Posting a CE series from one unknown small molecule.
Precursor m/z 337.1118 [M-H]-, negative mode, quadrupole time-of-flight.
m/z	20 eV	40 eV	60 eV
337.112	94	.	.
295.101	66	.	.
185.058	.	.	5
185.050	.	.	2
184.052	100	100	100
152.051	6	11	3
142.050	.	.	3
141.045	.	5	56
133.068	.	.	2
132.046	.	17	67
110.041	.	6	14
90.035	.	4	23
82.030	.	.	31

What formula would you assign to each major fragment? 295.101 C16H12FN4O-; 184.052 C10H6N3O-; 141.045 C9H5N2-; 132.046 C8H6NO-; 110.041 C6H5FN-; 90.035 C6H4N-. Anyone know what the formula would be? C18H15FN4O2. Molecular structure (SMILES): CC(=O)Nc1ccc(F)c(C(=O)Nc2cccc(-c3ncc[nH]3)c2)c1.
